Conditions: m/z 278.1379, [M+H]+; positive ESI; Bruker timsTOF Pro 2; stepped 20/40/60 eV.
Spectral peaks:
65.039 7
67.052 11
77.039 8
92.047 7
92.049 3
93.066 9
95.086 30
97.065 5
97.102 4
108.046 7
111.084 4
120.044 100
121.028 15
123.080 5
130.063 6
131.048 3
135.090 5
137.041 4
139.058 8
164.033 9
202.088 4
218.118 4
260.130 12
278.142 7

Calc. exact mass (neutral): 277.1314
For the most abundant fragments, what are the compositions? 121.028 C7H5O2+; 120.044 C7H6NO+; 95.086 C7H11+
To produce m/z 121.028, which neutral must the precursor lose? C8H15NO2
Anyone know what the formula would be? C15H19NO4
Detected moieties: carboxylic acid, amide, benzene ring
Inferred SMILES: O=C(CCC1CCOCC1)Nc1ccc(C(=O)O)cc1
